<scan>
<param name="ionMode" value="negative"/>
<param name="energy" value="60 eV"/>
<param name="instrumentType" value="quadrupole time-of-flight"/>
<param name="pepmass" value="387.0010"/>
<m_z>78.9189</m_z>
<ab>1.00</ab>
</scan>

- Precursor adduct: [M-H]-
- Neutral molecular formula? C14H17BrN2O4S
- Hydrogen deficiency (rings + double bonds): 7
- Resolved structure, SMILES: O=C(O)c1cc(Br)cc(S(=O)(=O)N2CCN3CCCC3C2)c1
